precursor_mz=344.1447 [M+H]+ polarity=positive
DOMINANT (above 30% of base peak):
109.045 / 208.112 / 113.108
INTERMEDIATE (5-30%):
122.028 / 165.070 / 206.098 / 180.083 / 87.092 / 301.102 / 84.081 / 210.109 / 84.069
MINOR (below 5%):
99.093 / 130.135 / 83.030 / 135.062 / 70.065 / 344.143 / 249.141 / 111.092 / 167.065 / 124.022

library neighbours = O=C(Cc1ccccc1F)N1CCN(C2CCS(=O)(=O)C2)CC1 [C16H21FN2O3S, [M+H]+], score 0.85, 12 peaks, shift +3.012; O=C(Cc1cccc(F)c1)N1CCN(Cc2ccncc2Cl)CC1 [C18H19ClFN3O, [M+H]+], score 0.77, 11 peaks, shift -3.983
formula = C15H22FN3O3S
precursor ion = C15H23FN3O3S+
fragments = 301.102 C13H18FN2O3S+; 206.098 C12H13FNO+; 180.083 C10H11FNO+; 122.028 C3H8NO2S+; 113.108 C6H13N2+; 109.045 C7H6F+; 87.092 C4H11N2+; 84.081 C5H10N+
smiles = CS(=O)(=O)NCCN1CCN(C(=O)Cc2ccccc2F)CC1
instrument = Bruker timsTOF Pro 2
collision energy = 40 eV
ccs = 178.2
